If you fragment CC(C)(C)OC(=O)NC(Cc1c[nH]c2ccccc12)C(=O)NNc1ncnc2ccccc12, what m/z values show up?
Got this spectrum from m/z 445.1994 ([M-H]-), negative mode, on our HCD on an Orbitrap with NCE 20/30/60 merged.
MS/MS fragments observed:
445.1972 = 108 C24H25N6O3-, 371.1239 = 796 C20H15N6O2-, 328.1183 = 35 C19H14N5O-, 242.0665 = 1000 C11H8N5O2-, 199.0610 = 139 C10H7N4O-, 183.0549 = 88, 159.0663 = 239 C8H7N4-, 147.0552 = 87, 144.0555 = 968 C8H6N3-, 143.0604 = 96, 142.0650 = 37 C10H8N-, 142.0399 = 46 C8H4N3-, 117.0449 = 91, 116.0496 = 175 C8H6N-, 102.0340 = 49, 41.9979 = 142 CNO-
